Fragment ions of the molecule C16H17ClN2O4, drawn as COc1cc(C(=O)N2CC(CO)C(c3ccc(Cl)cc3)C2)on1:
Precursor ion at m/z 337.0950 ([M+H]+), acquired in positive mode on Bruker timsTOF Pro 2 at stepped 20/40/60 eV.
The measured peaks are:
-----
125.016 | 47 (C7H6Cl+)
126.019 | 96 (C5H4NO3+)
141.070 | 18 (C11H9+)
142.078 | 28 (C11H10+)
155.046 | 20 (C6H7N2O3+)
177.047 | 29 (C11H10Cl+)
319.085 | 24 (C16H16ClN2O3+)
337.096 | 100 (C16H18ClN2O4+)
-----
